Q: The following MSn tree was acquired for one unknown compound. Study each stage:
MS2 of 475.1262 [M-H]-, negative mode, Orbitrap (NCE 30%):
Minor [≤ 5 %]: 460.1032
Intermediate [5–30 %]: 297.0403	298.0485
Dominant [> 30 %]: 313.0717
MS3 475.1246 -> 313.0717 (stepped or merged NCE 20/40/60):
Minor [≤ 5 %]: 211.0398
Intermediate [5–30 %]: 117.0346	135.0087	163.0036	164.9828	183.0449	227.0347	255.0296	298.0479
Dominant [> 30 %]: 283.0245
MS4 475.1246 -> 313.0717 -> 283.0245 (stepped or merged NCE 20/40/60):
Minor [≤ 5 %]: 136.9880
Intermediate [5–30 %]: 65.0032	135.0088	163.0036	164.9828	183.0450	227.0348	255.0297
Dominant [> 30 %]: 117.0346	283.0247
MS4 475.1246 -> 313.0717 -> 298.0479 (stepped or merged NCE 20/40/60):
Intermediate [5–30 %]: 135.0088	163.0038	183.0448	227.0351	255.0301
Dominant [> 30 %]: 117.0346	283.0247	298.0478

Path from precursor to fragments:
C23H23O11- -(C6H10O5)-> C17H13O6- -(C2H6)-> C15H7O6-
C23H23O11- -(C6H10O5)-> C17H13O6- -(CH3)-> C16H10O6-
Formula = C23H24O11
Class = Phenylpropanoids and polyketides / Flavonoids
Name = linaroside
Smiles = COc1ccc(-c2cc(=O)c3c(O)c(OC)c(OC4OC(CO)C(O)C(O)C4O)cc3o2)cc1
